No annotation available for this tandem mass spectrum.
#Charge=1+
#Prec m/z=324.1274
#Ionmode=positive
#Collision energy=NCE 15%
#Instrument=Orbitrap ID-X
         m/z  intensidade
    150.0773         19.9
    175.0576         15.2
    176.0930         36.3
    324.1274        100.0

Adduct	[M+H]+
Neutral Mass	323.1205
Precursor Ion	C17H18N5S+
Fragments	176.0930 C8H10N5+; 175.0576 C11H11S+; 150.0773 C6H8N5+
Formula	C17H17N5S
Rdbe	12
Groups	benzene ring; thiophene; imidazole; pyrimidine
Smiles	CC(Cc1csc2ccccc12)Nc1ncnc2c1ncn2C
